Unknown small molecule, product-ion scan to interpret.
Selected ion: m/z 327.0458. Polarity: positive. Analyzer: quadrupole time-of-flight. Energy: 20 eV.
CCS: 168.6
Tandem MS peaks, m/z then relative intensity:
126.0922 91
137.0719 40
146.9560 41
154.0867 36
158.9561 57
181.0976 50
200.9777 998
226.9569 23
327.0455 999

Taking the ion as [M+H]+, the neutral mass is 327.0458 - 1.0073 = 326.0385 Da.
Allowing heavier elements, C12H15BrN4O2 fits at +2.1 ppm (RDBE 7).
The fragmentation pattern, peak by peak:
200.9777 C5H6BrN4+, loss of C7H10O2
181.0976 C9H13N2O2+, loss of C3H3BrN2
158.9561 C4H4BrN2+, loss of C8H12N2O2
146.9560 C3H4BrN2+, loss of C9H12N2O2
137.0719 C7H9N2O+, loss of C5H7BrN2O
Substructure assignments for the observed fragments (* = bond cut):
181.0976 *Cc1noc(C2CCOC(C)C2)n1
158.9561 *Cn1cc(Br)cn1
146.9560 *n1cc(Br)cn1
The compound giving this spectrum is 3-[(4-bromo-1H-pyrazol-1-yl)methyl]-5-(2-methyloxan-4-yl)-1,2,4-oxadiazole, C12H15BrN4O2, SMILES CC1CC(c2nc(Cn3cc(Br)cn3)no2)CCO1.
